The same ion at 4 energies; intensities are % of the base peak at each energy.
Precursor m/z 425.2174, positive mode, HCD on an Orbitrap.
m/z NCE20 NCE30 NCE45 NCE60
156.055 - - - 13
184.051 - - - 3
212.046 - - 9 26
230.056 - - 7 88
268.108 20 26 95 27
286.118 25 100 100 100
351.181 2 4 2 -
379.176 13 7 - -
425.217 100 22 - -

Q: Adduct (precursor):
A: [M+H]+
Q: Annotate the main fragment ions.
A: 379.176 C21H23N4O3+, 268.108 C15H14N3O2+, 212.046 C11H6N3O2+, 156.055 C9H6N3+
Q: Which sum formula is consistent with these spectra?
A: C23H28N4O4
Q: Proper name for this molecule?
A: ETHYL 1-[5-(2-METHYLPROPYL)-4-OXO-4H,5H-PYRAZOLO[1,5-A]QUINOXALINE-2-CARBONYL]PIPERIDINE-3-CARBOXYLATE
Q: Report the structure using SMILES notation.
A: CCOC(=O)C1CCCN(C(=O)c2cc3c(=O)n(CC(C)C)c4ccccc4n3n2)C1
